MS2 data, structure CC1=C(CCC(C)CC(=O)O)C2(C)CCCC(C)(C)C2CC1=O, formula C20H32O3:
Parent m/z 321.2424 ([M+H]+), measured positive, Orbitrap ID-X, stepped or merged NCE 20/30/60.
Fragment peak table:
strong (>30%): 303.2326 [C20H31O2+] 321.2431 [C20H33O3+]
medium (5-30%): 69.0697 [C5H9+] 109.1011 [C8H13+] 275.2376 [C19H31O+] 81.0696 [C6H9+] 95.0854 [C7H11+] 67.0541 [C5H7+] 55.0541 [C4H7+] 285.2219 [C20H29O+] 93.0697 [C7H9+] 123.1167 [C9H15+]
